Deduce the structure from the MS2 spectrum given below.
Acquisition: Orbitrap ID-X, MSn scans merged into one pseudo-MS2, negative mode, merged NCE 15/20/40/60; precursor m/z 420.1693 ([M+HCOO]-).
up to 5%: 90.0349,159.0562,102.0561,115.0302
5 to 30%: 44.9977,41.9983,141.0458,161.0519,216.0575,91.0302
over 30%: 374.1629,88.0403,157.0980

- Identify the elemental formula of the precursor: C19H23FN5O5-
- Are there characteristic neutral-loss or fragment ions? 41.9983 = cyanate
- Which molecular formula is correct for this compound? C18H22FN5O3
- Structure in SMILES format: COCC(=O)N1CCN(C(=O)NCc2ccc(-n3ccnc3)c(F)c2)CC1
